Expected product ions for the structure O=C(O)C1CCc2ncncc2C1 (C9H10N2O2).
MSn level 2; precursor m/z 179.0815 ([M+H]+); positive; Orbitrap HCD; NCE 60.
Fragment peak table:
picco 133.077: 999 "C8H9N2+"
picco 79.054: 558
picco 131.061: 516 "C8H7N2+"
picco 106.066: 376 "C7H8N+"
picco 107.061: 266 "C6H7N2+"
picco 119.061: 187 "C7H7N2+"
picco 118.053: 157 "C7H6N2+"
picco 80.050: 137
picco 95.050: 135
picco 104.050: 87 "C7H6N+"
picco 53.039: 67 "C4H5+"
picco 132.069: 43 "C8H8N2+"
picco 105.045: 34 "C6H5N2+"
picco 179.083: 32 "C9H11N2O2+"
picco 77.039: 32
picco 65.039: 26 "C5H5+"
picco 92.050: 25 "C6H6N+"
picco 81.045: 23 "C4H5N2+"
picco 134.085: 21 "C8H10N2+"
